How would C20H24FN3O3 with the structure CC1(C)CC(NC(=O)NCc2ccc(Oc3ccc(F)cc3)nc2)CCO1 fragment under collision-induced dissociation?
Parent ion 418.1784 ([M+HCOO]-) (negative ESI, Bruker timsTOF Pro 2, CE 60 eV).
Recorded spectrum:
strong (>30%): 111.025 188.051
weak (<5%): 91.020
